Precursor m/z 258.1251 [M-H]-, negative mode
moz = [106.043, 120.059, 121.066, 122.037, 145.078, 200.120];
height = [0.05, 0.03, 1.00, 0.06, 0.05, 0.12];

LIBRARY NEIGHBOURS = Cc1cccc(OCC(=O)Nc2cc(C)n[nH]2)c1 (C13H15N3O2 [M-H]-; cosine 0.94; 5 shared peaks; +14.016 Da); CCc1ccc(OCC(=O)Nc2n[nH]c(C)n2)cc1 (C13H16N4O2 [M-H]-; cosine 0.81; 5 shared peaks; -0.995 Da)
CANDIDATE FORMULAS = C14H17N3O2 (+1.2 ppm), C11H21ClF3N (+3.5 ppm), C9H18ClN7 (+4.5 ppm), C8H19F2N3O4 (-7.7 ppm); 12 CHNOPSFCl formulas within 10 ppm
FORMULA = C14H17N3O2
PRECURSOR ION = C14H16N3O2-
SMILES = Cc1cc(NC(=O)COc2cc(C)cc(C)c2)[nH]n1
INSTRUMENT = Bruker timsTOF Pro 2
COLLISION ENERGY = 40 eV
CCS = 167.5
